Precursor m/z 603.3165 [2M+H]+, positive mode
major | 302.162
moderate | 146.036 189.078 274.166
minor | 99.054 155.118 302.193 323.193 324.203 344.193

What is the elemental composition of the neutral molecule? C15H19N5O2
What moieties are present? amide; lactam; piperazine; imidazole
Annotated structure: CC(C)CC1C(=O)NCCN1C(=O)c1cnc2cccnn12
Instrument: Bruker timsTOF Pro 2
Energy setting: 20/40/60 eV combined
CCS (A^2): 239.2
